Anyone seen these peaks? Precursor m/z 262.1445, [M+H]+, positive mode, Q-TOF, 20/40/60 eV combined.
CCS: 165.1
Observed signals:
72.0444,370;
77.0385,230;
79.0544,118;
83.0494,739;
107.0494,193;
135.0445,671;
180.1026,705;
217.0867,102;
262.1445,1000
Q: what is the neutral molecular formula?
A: C15H19NO3
Q: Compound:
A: 5-(dimethylcarbamoyl)-2-methylphenyl 2-methylcyclopropane-1-carboxylate
Q: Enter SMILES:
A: Cc1ccc(C(=O)N(C)C)cc1OC(=O)C1CC1C
